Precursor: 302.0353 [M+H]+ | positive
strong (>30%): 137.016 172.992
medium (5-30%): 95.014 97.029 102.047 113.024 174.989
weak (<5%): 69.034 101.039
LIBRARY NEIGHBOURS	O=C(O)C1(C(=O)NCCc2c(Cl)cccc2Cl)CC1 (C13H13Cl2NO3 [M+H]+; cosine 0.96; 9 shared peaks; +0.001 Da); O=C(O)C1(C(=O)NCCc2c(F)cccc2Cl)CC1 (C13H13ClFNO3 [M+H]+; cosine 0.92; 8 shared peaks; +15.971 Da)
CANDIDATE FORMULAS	C7H10F2N3O6P (+1.6 ppm), C10H12N3O4PS (-2.0 ppm), C5H12F4N3O3PS (+2.4 ppm), C13H13Cl2NO3 (+2.6 ppm), C7H7F4N5O2S (+7.9 ppm); 60 CHNOPSFCl formulas within 10 ppm
FORMULA	C13H13Cl2NO3
FRAGMENTS	172.992 C8H7Cl2+; 137.016 C8H6Cl+; 113.024 C5H5O3+; 102.047 C8H6+; 101.039 C8H5+; 97.029 C5H5O2+; 95.014 C5H3O2+; 69.034 C4H5O+
GROUPS	carboxylic acid, amide, benzene ring, aryl chloride
SMILES	C1CC1(C(=O)O)C(=O)NCCc1ccc(Cl)cc1Cl
INSTRUMENT	Bruker timsTOF Pro 2
COLLISION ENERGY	40 eV
CCS	164.3
